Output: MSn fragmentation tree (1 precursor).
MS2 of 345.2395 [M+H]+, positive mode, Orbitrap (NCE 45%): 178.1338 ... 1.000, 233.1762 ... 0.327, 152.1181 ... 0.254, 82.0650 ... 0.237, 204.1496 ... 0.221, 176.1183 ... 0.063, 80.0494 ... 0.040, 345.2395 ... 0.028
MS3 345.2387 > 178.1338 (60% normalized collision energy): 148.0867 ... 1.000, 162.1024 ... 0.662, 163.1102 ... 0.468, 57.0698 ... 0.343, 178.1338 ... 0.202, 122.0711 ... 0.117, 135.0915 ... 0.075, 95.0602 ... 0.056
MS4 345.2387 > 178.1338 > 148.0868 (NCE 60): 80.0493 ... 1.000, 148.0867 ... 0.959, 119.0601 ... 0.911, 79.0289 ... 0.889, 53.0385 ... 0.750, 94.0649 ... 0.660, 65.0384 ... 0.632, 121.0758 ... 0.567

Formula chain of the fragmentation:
C18H29N6O+ -(C8H13N3O)-> C10H16N3+ -(C2H6)-> C8H10N3+
{"formula": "C18H28N6O", "smiles": "CC(C)c1noc(CN2CCN(c3ccc(C(C)(C)C)nn3)CC2)n1"}
